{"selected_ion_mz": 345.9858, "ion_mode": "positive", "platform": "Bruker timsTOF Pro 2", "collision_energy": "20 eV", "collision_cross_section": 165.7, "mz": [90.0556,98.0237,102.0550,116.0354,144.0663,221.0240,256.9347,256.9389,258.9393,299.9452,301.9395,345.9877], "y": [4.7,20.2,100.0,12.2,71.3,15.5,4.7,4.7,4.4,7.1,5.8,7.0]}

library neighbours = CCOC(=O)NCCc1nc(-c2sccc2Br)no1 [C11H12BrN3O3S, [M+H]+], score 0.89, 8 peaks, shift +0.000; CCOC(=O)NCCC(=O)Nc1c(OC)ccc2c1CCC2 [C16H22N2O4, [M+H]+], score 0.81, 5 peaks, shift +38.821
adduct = [M+H]+
formula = C11H12BrN3O3S
smiles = CCOC(=O)NCCc1nc(-c2cc(Br)cs2)no1
